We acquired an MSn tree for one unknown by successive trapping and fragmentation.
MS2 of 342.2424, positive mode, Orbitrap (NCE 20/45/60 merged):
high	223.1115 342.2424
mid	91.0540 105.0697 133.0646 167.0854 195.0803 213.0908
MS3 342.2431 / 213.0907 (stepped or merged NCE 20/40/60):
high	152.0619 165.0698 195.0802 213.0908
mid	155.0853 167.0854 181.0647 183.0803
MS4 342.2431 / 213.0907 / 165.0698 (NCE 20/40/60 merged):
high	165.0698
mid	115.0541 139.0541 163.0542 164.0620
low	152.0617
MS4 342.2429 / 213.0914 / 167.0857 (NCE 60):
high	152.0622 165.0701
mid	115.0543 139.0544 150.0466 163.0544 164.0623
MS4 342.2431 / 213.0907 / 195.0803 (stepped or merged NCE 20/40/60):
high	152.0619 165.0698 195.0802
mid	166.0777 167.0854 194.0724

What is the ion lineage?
C22H32NO2+, minus C8H19N gives C14H13O2+, minus CH4O2 gives C13H9+
C22H32NO2+, minus C8H19N gives C14H13O2+, minus CH2O2 gives C13H11+
C22H32NO2+, minus C8H19N gives C14H13O2+, minus H2O gives C14H11O+
Adduct	[M+H]+
Formula	C22H31NO2
Smiles	c1ccccc1C(CCN(C(C)C)C(C)C)c1cc(CO)ccc1O
Name	Desfesoterodine
